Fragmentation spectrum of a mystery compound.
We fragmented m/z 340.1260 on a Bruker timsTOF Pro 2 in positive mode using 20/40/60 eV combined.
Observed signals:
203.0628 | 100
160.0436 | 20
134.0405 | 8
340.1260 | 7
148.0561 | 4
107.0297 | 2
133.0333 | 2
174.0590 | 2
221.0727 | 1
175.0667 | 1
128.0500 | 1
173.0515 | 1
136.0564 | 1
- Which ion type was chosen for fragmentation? [M+H]+
- Uncharged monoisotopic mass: 339.1183
- Which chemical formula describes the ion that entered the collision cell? C19H16F2N3O+
- The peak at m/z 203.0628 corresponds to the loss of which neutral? C8H8FN
- Formula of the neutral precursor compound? C19H15F2N3O
- Candidate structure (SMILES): C1CN(C(=O)c2cc(C)n(-c3ccc(F)cc3)n2)c2ccc(F)cc21
